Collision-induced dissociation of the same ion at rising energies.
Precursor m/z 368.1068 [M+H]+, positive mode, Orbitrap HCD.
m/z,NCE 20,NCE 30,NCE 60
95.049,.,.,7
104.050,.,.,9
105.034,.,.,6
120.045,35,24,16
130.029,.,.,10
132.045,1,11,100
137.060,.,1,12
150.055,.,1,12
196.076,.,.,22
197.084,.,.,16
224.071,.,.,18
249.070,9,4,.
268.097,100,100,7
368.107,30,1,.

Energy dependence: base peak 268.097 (C16H14NO3+) at low CE -> 132.045 (C8H6NO+) at high CE.
{"fragments": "268.097 C16H14NO3+, 224.071 C14H10NO2+, 197.084 C13H11NO+, 196.076 C13H10NO+, 150.055 C8H8NO2+, 137.060 C8H9O2+, 132.045 C8H6NO+, 130.029 C8H4NO+", "formula": "C19H17N3O3S", "smiles": "c1cccc(C(=O)Nc2nccs2)c1N=Cc1cccc(OC)c1OC"}
